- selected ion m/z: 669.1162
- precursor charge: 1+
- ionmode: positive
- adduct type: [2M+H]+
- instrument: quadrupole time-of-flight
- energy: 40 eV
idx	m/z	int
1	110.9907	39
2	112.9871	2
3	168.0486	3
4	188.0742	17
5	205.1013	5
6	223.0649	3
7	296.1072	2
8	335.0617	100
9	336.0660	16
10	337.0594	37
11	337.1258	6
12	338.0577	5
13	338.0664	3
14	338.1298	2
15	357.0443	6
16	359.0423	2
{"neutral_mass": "334.0543", "formula": "C16H15ClN2O2S", "smiles": "CN(C(=O)c1ccsc1)C1CCN(c2ccccc2Cl)C1=O"}
